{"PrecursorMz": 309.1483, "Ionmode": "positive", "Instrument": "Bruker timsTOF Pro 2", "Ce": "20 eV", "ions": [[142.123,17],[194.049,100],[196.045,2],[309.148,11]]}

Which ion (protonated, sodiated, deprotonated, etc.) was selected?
[M+H]+
Top-ranked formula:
C15H21ClN4O
Functional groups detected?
tertiary amine; nitrile; pyridine; morpholine; aryl chloride
Structural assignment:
CN(CCN1CCOC(C)(C)C1)c1ncc(C#N)cc1Cl
